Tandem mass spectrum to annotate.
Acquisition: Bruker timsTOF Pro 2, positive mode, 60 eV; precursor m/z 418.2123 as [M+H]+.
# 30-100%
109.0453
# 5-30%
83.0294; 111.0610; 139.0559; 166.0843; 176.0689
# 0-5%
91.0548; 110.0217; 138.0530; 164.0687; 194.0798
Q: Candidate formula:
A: C20H27F4N3O2
Q: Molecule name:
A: 1-[(5-fluoro-2-methoxyphenyl)methyl]-4-[1-(2,2,2-trifluoroethyl)piperidine-4-carbonyl]piperazine
Q: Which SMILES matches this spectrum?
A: FC(F)(F)CN1CCC(C(=O)N2CCN(Cc3cc(F)ccc3OC)CC2)CC1
